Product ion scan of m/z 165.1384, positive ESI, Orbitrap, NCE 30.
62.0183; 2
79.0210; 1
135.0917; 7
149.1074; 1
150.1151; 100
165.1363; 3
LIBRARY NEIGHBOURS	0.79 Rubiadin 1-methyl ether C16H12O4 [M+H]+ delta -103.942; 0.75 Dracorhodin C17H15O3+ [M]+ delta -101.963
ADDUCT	[M+H]+
CANDIDATE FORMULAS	C10H16N2 (-1.4 ppm)
FORMULA	C10H16N2
FRAGMENTS	150.1151 C9H14N2+; 135.0917 C8H11N2+
RDBE	4
SMILES	CN(C)c1ccc(N(C)C)cc1
